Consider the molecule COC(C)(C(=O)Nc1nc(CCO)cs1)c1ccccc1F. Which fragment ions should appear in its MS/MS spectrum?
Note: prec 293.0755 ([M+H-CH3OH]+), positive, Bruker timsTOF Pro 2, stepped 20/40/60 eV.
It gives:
DOMINANT (30-100%):
101.0381 [C8H5+]	121.0445 [C8H6F+]	265.0767 [C13H14FN2OS+]
INTERMEDIATE (5-30%):
75.0250	76.0284	85.0125	101.0425	139.0354	275.0598 [C14H12FN2OS+]	293.0728 [C14H14FN2O2S+]
Collision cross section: 161.8
